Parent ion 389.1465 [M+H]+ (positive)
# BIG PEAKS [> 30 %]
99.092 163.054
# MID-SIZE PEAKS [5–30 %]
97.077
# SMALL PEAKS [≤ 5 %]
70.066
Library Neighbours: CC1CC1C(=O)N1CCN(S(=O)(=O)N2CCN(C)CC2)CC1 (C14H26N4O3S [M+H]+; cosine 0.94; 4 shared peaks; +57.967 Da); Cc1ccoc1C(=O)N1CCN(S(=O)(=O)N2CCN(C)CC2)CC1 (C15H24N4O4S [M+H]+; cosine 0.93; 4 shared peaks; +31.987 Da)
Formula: C16H22F2N4O3S
Fragments: 99.092 C5H11N2+; 97.077 C5H9N2+; 70.066 C4H8N+
Rdbe: 7
Groups: amide; tertiary amine; sulfonamide; benzene ring; piperazine; aryl fluoride
Smiles: CN1CCN(S(=O)(=O)N2CCN(C(=O)c3cc(F)ccc3F)CC2)CC1
Instrument: Bruker timsTOF Pro 2
Collision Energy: 40 eV
Ccs: 179.3
